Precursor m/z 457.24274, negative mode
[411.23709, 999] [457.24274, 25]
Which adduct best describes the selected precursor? [M+HCOO]-
Molecular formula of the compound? C22H36O7
Fragmentation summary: 411.23709 C22H35O7-
Which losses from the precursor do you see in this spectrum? CH2O2 (formic acid from the adduct) to 411.23709
Assigned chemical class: Lipids and lipid-like molecules > Prenol lipids > Diterpenoids
Which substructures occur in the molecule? ester, alcohol
SMILES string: CC(=O)OC1C2CCC3C(C)(O)C4CC(O)C(C)(C)C4(O)C(O)CC13CC2(C)O
Which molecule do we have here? Grayanotoxin i
Which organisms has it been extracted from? Eubotryoides grayana, Rhododendron luteum, Rhododendron decorum, Pieris japonica, among others
Instrument: Orbitrap ID-X
CE: 15% (normalized)
